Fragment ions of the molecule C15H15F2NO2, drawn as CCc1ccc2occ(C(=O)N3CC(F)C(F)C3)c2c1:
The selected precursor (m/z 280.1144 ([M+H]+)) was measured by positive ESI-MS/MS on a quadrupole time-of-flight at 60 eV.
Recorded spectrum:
strong (>30%): 173.0604 [C11H9O2+] 130.0417 [C9H6O+] 115.0545 [C9H7+] 102.0466 [C8H6+] 91.0543 [C7H7+]
medium (5-30%): 145.0289 [C9H5O2+] 117.0696 [C9H9+] 89.0384 [C7H5+]
